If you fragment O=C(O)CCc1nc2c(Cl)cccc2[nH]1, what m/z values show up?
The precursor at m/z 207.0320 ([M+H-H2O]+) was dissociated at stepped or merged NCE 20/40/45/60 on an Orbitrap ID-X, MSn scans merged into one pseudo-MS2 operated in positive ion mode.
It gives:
165.021;100%  207.032;67%  179.037;51%  138.011;12%  75.023;9%  99.000;9%  102.034;9%  144.068;8%
